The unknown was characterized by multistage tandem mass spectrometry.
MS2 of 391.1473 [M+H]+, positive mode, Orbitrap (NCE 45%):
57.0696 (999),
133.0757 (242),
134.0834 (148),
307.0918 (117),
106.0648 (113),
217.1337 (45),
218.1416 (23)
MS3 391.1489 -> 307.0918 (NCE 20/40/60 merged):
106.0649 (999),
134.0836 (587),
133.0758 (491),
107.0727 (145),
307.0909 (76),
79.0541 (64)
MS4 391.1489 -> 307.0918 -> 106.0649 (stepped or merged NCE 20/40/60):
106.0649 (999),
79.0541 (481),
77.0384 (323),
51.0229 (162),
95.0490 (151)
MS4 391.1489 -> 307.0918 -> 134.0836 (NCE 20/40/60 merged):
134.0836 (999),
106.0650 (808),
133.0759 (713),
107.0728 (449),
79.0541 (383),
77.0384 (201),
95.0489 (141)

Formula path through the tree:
C20H24FN2O3S+ -(C5H8O)-> C15H16FN2O2S+ -(C8H8FNO2S)-> C7H8N+
C20H24FN2O3S+ -(C5H8O)-> C15H16FN2O2S+ -(C7H6FO2S)-> C8H10N2+
Formula	C20H23FN2O3S
Smiles	Cc1cc(F)ccc1S(=O)(=O)Nc1ccc2c(c1)N(C(=O)C(C)(C)C)CC2
